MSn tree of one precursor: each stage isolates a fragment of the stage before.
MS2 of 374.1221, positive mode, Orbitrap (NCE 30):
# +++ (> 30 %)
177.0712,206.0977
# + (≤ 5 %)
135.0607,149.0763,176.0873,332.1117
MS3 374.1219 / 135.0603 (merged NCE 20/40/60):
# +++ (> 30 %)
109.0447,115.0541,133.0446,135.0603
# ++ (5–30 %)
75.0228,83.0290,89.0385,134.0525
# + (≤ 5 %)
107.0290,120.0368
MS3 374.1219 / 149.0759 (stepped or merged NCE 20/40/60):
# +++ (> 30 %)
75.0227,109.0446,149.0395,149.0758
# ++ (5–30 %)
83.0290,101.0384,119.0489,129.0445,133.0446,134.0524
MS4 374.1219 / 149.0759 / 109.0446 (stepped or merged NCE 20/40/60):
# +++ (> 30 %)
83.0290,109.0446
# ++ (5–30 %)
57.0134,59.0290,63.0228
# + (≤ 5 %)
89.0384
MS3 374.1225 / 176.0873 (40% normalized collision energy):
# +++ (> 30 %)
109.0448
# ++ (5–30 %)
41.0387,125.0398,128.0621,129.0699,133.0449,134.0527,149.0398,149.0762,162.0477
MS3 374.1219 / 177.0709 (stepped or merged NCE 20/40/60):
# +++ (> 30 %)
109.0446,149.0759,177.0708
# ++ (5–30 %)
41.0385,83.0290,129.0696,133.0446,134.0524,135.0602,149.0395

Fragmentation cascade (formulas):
C20H21FNO3S+, minus C11H13NO3S gives C9H8F+
C20H21FNO3S+, minus C10H11NO3S gives C10H10F+, minus C3H4 gives C7H6F+
C20H21FNO3S+, minus C9H10O3S gives C11H11FN+
C20H21FNO3S+, minus C9H11NO2S gives C11H10FO+
Question: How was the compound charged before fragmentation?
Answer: [M+H]+
Question: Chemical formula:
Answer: C20H20FNO3S
Question: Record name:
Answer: Prasugrel
Question: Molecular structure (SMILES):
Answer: CC(=O)Oc1cc2c(s1)CCN(C(C(=O)C1CC1)c1ccccc1F)C2
